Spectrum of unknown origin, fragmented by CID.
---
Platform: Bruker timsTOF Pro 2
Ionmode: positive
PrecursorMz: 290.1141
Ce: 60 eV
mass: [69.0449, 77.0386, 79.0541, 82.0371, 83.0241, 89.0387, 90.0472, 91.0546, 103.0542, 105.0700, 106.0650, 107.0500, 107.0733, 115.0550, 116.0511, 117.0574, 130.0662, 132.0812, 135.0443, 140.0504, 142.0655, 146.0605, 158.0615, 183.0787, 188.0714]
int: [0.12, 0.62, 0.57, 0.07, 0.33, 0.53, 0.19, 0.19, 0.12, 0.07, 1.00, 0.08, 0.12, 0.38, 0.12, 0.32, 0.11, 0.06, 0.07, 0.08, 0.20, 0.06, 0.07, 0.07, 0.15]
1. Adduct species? [M+H]+
2. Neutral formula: C14H15N3O4
3. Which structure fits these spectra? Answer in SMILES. Cc1noc(CCC(=O)Nc2cccc(CC(=O)O)c2)n1
